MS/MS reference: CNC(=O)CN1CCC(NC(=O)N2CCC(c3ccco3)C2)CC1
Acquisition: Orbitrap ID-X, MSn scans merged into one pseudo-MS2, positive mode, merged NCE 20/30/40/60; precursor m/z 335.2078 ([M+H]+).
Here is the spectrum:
44.0495 | 11 / 53.0386 | 6 / 68.0494 | 2 / 70.0650 | 3
91.0539 | 3 / 93.0696 | 4 / 96.0443 | 3 / 96.0806 | 8
103.0539 | 6 / 121.0646 | 4 / 136.0756 | 2 / 138.0914 | 12
139.0865 | 62 / 188.0931 | 3 / 198.1238 | 100 / 335.2065 | 2
